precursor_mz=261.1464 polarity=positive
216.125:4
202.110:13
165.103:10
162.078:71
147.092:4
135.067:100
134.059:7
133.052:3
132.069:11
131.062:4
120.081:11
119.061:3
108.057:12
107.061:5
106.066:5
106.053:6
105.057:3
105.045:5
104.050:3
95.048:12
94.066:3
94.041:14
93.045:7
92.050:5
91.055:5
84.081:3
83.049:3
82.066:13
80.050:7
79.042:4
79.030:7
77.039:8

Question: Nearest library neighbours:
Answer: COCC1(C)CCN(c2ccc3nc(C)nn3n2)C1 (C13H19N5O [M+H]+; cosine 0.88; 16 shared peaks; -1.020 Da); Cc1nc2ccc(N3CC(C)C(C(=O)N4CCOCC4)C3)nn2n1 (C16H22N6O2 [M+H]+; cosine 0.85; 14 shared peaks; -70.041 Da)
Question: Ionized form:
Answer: [M+H]+
Question: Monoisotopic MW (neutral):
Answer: 260.1386
Question: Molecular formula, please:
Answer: C12H16N6O
Question: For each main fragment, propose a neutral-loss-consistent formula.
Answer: 202.110 C10H12N5+; 162.078 C7H8N5+; 135.067 C6H7N4+; 95.048 C6H7O+; 93.045 C5H5N2+; 82.066 C5H8N+; 80.050 C5H6N+; 77.039 C6H5+
Question: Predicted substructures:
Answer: amide, pyrrolidine
Question: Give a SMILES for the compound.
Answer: Cc1nc2ccc(N3CC(C)C(C(N)=O)C3)nn2n1
Question: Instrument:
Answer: Bruker timsTOF Pro 2
Question: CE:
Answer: 60 eV
Question: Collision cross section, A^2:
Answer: 161.8
